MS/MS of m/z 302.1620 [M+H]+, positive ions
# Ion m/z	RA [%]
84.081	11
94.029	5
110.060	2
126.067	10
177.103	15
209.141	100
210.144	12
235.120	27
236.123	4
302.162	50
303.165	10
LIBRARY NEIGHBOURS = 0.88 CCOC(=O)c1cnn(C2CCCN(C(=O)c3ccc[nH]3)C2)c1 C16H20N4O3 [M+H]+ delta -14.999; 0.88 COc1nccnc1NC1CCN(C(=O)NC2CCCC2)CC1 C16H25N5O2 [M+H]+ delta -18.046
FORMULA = C15H19N5O2
FRAGMENTS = 235.120 C11H15N4O2+; 209.141 C10H17N4O+; 177.103 C10H13N2O+; 126.067 C5H8N3O+; 84.081 C5H10N+
DIAGNOSTIC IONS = 84.081 = tetrahydropyridinium (piperidine type)
SMILES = COc1ccnc(NC2CCN(C(=O)c3ccc[nH]3)CC2)n1
INSTRUMENT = Bruker timsTOF Pro 2
COLLISION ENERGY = 20 eV
CCS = 169.0
